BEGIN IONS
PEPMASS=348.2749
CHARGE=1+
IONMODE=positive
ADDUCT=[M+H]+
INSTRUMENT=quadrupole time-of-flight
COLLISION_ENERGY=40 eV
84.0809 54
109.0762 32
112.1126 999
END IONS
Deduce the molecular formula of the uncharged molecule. C19H33N5O
Indicative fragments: 84.0809 = tetrahydropyridinium (piperidine type)
Total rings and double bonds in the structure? 6
Best-matching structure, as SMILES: CCN1CCCCC1C(=O)N1CCCN(Cc2nccn2CC)CC1
